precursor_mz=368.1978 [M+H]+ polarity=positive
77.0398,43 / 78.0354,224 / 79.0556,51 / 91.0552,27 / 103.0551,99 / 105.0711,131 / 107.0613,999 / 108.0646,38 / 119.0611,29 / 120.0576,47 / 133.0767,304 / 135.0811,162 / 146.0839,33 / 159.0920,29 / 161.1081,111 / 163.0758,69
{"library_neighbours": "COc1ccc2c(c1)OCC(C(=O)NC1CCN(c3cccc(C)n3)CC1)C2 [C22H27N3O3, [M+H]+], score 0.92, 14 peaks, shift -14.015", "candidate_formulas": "C21H25N3O3 (+2.5 ppm), C16H34ClN3S2 (+6.1 ppm), C16H23F2N7O (-7.3 ppm), C26H25NO (-8.4 ppm); 47 CHNOPSFCl formulas within 10 ppm", "formula": "C21H25N3O3", "diagnostic_ions": "77.0398 = phenyl", "smiles": "COc1ccc2c(c1)CC(C(=O)NC1CCN(c3ccccn3)CC1)CO2", "instrument": "Bruker timsTOF Pro 2", "collision_energy": "60 eV", "ccs": "179.1"}
